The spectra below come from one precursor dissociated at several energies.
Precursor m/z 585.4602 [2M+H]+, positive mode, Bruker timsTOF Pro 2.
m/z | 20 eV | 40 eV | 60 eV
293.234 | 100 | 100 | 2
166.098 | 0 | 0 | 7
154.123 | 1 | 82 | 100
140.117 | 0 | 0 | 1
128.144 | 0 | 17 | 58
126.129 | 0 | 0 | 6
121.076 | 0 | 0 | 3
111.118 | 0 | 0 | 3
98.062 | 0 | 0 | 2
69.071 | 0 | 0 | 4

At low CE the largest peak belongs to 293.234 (C16H29N4O+); by high CE, 154.123 (C9H16NO+) is largest.
- Suggest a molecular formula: C16H28N4O
- Structure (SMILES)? Cc1[nH]ncc1CCCNC(=O)N1CC(C)CCCC1C
